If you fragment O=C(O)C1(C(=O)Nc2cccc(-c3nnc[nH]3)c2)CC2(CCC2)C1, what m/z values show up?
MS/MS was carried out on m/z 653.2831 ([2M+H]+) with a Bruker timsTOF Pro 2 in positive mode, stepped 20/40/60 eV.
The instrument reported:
327.146:999[C17H19N4O3+] 309.135:29[C17H17N4O2+] 283.156:645[C16H19N4O+] 281.141:23[C16H17N4O+] 241.072:65[C12H9N4O2+] 161.083:173[C8H9N4+]
